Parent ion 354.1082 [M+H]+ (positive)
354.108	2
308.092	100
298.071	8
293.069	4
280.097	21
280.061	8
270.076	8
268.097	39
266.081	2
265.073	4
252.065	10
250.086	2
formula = C18H15N3O5
groups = carboxylic acid; methoxy; benzene ring
smiles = COc1cccc(-c2c(C(=O)O)nnn2-c2ccc3c(c2)OCCO3)c1
instrument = Orbitrap ID-X
collision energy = NCE 30
